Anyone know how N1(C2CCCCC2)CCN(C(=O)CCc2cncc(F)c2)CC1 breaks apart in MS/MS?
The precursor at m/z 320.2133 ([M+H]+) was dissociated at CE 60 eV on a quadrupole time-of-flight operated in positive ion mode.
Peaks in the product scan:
s [> 30 %]: m/z 124.056 [C7H7FN+]	87.092 [C4H11N2+]
m [5–30 %]: m/z 96.025 [C5H3FN+]	152.050	97.045	110.041 [C6H5FN+]	85.076 [C4H9N2+]
